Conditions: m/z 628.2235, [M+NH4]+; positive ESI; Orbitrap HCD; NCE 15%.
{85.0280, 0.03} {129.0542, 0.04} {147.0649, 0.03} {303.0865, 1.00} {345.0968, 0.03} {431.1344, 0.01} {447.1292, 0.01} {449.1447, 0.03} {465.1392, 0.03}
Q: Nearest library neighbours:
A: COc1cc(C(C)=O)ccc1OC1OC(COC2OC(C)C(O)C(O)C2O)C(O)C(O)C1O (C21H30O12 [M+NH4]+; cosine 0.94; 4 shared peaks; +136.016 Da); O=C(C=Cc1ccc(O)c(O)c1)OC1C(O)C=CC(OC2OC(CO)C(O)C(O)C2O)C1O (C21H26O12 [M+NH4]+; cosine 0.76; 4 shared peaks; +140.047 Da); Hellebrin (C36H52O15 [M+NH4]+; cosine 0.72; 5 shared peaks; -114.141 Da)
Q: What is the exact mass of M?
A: 610.1898
Q: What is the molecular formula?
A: C28H34O15
Q: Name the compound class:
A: Flavonoid glycosides
Q: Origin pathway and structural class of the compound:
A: Shikimates and Phenylpropanoids; Flavonoids
Q: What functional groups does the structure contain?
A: ketone, phenol, alcohol, methoxy, glycoside, benzene ring
Q: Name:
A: hesperidin
Q: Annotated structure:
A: COc1ccc(C2CC(=O)c3c(O)cc(OC4OC(COC5OC(C)C(O)C(O)C5O)C(O)C(O)C4O)cc3O2)cc1O
Q: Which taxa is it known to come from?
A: Citrus reticulata, Citrus deliciosa, Citrus unshiu, among others
